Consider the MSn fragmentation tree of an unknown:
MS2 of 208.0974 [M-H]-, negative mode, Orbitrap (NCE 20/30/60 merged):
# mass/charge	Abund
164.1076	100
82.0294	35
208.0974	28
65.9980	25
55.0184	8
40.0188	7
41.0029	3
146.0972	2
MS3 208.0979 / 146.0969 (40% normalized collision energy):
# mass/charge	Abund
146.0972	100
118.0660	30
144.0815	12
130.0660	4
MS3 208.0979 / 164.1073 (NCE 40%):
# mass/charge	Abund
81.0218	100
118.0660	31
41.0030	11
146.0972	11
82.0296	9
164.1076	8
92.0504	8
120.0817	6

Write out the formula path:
C11H14NO3-, minus CH2O3 gives C10H12N-
C11H14NO3-, minus CO2 gives C10H14NO-
{"formula": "C11H15NO3", "smiles": "Cc1onc(C2CCCCC2)c1C(=O)O", "name": "3-cyclohexyl-5-methyl-1,2-oxazole-4-carboxylic acid"}
